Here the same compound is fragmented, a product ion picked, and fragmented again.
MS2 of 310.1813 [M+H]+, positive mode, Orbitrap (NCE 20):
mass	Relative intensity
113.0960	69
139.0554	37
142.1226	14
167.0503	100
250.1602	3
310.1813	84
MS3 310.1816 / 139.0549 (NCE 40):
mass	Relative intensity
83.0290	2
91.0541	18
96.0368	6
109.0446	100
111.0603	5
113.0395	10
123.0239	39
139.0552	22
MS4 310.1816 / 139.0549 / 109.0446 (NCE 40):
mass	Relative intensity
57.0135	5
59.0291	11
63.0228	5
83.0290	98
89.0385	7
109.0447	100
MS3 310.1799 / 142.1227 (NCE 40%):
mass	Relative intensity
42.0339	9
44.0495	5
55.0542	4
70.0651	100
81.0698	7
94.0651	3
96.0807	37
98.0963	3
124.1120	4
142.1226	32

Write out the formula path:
C17H25FNO3+, minus C9H17NO2 gives C8H8FO+, minus CH2O gives C7H6F+
C17H25FNO3+, minus C9H9FO2 gives C8H16NO+
1. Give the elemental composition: C17H24FNO3
2. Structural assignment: COC(=O)C(c1ccc(F)cc1)N(C)CCC1CCOCC1
